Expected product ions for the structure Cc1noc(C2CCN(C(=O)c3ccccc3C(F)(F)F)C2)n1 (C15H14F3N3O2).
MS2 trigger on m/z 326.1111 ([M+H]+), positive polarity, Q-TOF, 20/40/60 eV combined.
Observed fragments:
[95.030, 3] / [145.027, 65] / [173.022, 100] / [306.106, 30] / [326.112, 26]
